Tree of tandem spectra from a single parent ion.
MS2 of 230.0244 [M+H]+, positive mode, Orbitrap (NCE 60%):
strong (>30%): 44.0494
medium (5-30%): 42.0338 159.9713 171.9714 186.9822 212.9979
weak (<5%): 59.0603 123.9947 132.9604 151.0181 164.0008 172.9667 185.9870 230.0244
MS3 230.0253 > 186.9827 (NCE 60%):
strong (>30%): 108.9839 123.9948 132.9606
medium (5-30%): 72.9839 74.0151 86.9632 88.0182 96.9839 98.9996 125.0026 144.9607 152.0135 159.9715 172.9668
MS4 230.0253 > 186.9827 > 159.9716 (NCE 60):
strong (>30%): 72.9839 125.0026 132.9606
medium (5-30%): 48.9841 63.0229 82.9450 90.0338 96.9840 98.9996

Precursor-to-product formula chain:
C9H10Cl2N3+ -(C2H5N)-> C7H5Cl2N2+ -(CHN)-> C6H4Cl2N+
- Composition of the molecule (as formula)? C9H9Cl2N3
- Identify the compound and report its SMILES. N1=C(Nc2c(Cl)cccc2Cl)NCC1
- Chemical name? clonidine
